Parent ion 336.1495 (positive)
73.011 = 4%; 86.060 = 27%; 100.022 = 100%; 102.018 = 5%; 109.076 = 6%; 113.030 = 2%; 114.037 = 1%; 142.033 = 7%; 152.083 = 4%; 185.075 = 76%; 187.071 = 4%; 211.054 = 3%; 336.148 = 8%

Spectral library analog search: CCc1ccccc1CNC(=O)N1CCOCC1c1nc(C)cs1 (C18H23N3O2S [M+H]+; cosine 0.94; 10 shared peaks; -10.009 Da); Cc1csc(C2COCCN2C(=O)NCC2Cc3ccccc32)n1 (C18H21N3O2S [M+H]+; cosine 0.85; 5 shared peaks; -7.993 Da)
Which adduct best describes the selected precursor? [M+H]+
Monoisotopic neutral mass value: 335.1416
Which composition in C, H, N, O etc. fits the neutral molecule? C15H21N5O2S
Which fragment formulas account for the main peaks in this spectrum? 185.075 C8H13N2OS+; 142.033 C6H8NOS+; 109.076 C6H9N2+; 100.022 C4H6NS+; 86.060 C4H8NO+
What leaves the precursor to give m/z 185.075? C7H9N3O
State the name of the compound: 3-(4-methyl-1,3-thiazol-2-yl)-N-[2-(1-methyl-1H-pyrazol-5-yl)ethyl]morpholine-4-carboxamide
Output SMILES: n1(C)nccc1CCNC(=O)N1CCOCC1c1nc(C)cs1
MS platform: Bruker timsTOF Pro 2
Collision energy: stepped 20/40/60 eV
CCS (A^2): 165.3
